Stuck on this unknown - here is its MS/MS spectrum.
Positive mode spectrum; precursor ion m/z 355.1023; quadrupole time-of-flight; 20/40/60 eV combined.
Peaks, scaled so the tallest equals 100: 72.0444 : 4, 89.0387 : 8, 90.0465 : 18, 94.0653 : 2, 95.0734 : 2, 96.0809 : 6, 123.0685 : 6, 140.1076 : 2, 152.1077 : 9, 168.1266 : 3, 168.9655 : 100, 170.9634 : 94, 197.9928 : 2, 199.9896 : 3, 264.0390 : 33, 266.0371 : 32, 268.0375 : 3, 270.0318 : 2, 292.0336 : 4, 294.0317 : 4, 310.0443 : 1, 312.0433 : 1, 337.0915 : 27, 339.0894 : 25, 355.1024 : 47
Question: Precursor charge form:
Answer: [M+H]+
Question: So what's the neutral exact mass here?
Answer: 354.0943
Question: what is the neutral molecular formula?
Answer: C16H23BrN2O2
Question: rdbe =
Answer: 6
Question: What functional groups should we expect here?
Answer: amide; alcohol; tertiary amine; benzene ring; piperidine; aryl bromide
Question: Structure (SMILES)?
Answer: CN(C)C(=O)CC1(O)CCCN(Cc2ccccc2Br)C1
